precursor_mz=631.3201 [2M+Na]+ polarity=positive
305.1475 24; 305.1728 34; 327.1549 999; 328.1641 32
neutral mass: 304.1648
formula: C14H20N6O2
fragments: 327.1549 C14H20N6NaO2+
groups: amide; morpholine; imidazole; pyrimidine
smiles: n1cn(CC)c2ncnc(N3CCOC(CNC(C)=O)C3)c12
instrument: Bruker timsTOF Pro 2
collision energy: 60 eV
ccs: 238.4
